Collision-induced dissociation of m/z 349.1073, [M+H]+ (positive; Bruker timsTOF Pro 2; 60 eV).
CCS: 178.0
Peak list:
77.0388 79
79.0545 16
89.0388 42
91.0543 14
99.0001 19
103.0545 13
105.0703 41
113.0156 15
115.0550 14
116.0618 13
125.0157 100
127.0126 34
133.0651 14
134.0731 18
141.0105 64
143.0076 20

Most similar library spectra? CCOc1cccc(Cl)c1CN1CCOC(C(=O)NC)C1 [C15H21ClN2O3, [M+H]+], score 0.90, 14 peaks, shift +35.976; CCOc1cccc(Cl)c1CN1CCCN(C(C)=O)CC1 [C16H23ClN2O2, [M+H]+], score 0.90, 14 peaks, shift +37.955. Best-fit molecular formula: C16H17ClN4O3. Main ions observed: 141.0105 C7H6ClO+; 125.0157 C7H6Cl+; 77.0388 C6H5+. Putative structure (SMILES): CCOc1cccc(Cl)c1Cn1cnc2c1c(=O)n(C)c(=O)n2C.
